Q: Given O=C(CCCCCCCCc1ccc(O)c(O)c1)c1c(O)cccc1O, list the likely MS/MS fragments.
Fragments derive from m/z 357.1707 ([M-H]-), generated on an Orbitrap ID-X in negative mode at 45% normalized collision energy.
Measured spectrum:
mz,intensity
109.029,100
247.133,76
289.144,3
313.180,5
357.170,15
